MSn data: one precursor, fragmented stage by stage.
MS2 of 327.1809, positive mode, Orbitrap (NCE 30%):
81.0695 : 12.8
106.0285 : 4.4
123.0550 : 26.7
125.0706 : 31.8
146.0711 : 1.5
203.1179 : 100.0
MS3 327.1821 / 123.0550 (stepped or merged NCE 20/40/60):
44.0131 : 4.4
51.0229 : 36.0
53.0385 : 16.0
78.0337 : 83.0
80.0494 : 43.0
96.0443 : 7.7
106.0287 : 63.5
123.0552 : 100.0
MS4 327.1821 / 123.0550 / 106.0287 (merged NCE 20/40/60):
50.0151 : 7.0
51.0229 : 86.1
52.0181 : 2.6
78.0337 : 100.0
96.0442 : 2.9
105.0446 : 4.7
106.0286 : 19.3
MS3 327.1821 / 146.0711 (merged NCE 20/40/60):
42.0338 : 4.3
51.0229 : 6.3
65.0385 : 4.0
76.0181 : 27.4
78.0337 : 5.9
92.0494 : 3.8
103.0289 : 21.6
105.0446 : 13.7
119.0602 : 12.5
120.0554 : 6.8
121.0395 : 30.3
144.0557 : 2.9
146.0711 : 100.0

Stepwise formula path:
C18H23N4O2+, minus C12H16N2O gives C6H7N2O+, minus H3N gives C6H4NO+
Identify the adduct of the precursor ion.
[M+H]+
Top-ranked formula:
C18H22N4O2
SMILES:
Cc1cc(C)nc(OC2CCC(NC(=O)c3cccnc3)CC2)n1
